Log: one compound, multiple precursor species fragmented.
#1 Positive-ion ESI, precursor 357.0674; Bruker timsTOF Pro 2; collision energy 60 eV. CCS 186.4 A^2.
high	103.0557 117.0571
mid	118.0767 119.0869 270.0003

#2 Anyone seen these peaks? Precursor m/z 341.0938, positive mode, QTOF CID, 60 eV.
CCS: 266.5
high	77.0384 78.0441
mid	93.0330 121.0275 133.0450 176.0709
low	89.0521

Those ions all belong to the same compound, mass 318.1042 from 357.0674 as [M+K]+, 318.1046 from 341.0938 as [M+Na]+.
{"formula": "C16H18N2O3S", "fragments": "from the [M+K]+ precursor, 117.0571 C8H7N+, 103.0557 C8H7+", "smiles": "CC(C)c1nc(C(=O)NCC(C(=O)O)c2ccccc2)cs1"}
